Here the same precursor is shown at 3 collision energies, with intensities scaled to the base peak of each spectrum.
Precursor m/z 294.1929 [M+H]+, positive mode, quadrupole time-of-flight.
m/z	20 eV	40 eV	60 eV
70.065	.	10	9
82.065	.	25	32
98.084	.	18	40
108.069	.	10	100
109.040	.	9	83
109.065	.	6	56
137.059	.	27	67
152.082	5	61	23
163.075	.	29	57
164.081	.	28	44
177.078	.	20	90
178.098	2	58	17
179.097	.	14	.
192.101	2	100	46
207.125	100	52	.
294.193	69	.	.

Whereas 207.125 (C10H15N4O+) is the most intense fragment under gentle conditions, 108.069 (C6H8N2+) prevails under harsh ones.
Formula	C14H23N5O2
Smiles	n1c(OC)cncc1N1CCN(CC(=O)NCCC)CC1
